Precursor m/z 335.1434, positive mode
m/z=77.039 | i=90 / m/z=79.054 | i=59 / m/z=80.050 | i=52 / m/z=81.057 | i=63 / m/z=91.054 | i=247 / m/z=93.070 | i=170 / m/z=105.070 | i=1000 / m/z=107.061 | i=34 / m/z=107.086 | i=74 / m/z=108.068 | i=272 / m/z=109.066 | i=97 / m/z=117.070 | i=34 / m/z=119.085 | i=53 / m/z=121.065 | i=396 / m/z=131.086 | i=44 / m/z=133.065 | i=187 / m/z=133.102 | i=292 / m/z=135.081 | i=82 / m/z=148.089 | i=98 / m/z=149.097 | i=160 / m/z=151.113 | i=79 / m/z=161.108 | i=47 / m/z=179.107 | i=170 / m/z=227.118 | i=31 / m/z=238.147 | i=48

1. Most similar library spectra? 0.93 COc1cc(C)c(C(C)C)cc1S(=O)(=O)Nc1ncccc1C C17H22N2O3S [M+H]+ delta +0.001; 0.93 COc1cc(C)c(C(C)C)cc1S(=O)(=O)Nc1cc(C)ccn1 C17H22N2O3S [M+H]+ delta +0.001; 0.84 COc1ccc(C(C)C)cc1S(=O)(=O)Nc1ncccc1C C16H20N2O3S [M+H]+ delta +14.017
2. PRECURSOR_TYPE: [M+H]+
3. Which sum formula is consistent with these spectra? C17H22N2O3S
4. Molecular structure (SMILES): COc1cc(C)c(C(C)C)cc1S(=O)(=O)Nc1cccc(C)n1
5. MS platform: Bruker timsTOF Pro 2
6. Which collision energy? 40 eV
7. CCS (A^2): 180.2
